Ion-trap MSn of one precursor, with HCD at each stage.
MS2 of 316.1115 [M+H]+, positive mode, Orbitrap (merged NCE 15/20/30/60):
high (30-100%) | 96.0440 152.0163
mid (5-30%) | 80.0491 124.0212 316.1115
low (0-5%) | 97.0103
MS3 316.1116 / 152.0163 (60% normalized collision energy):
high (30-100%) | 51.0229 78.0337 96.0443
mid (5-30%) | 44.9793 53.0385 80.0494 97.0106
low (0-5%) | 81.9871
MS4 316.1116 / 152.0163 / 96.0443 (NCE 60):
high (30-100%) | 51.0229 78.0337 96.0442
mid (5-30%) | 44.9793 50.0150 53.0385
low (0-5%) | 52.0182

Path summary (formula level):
C16H18N3O2S+, minus C9H12N2O gives C7H6NOS+, minus C2S gives C5H6NO+
1. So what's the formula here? C16H17N3O2S
2. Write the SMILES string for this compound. c1ccnc(SC)c1C(=O)Nc1ccc(CC(=O)NC)cc1
